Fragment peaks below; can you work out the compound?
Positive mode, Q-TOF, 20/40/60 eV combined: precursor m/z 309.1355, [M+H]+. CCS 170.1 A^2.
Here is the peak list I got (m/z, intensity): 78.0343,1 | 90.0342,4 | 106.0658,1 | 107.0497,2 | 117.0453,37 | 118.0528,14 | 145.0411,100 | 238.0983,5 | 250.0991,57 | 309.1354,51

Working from [M+H]+: M = 309.1355 - 1.0073 = 308.1282 Da.
35 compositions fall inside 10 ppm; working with C17H16N4O2 (+2.9 ppm; RDBE 12).
What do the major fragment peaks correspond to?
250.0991 C15H12N3O+, loss of C2H5NO
238.0983 C14H12N3O+, loss of C3H5NO
145.0411 C8H5N2O+, loss of C9H12N2O
118.0528 C7H6N2+, loss of C10H11N2O2
117.0453 C7H5N2+, loss of C10H12N2O2
90.0342 C6H4N+, loss of C11H13N3O2
What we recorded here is N-[4-(acetamidomethyl)phenyl]imidazo[1,2-a]pyridine-6-carboxamide, with formula C17H16N4O2 and SMILES CC(=O)NCc1ccc(NC(=O)c2ccc3nccn3c2)cc1.
